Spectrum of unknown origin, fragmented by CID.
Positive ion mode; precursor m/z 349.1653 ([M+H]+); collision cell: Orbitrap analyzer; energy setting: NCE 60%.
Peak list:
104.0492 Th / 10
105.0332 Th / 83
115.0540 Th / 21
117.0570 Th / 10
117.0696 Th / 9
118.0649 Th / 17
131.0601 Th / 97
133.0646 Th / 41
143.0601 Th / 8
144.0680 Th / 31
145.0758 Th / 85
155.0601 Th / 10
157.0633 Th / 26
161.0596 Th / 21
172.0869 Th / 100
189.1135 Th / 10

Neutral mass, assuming [M+H]+: 349.1653 - 1.0073 = 348.1580 Da.
At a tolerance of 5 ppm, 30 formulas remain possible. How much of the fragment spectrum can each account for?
C20H20N4O2 -1.7 ppm, 100%
C15H20F4N4O +2.0 ppm, 76%
C11H22FN8O2P -2.0 ppm, 97%
C13H17FN10O +2.7 ppm, 96%
Record: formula C20H20N4O2; mass accuracy -1.7 ppm; RDBE 13; chosen by fragment support.
Annotated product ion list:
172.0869 C10H10N3+, loss of C10H11NO2
161.0596 C10H9O2+, loss of C10H12N4
157.0633 C9H7N3+, loss of C11H14NO2
145.0758 C9H9N2+, loss of C11H12N2O2
144.0680 C9H8N2+, loss of C11H13N2O2
133.0646 C9H9O+, loss of C11H12N4O
131.0601 C8H7N2+, loss of C12H14N2O2
115.0540 C9H7+, loss of C11H14N4O2
105.0332 C7H5O+, loss of C13H16N4O; benzoyl
Note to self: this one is n1cccc(CNC(=O)CCC(=O)c2ccccc2)c1-c1cnn(C)c1, C20H20N4O2.
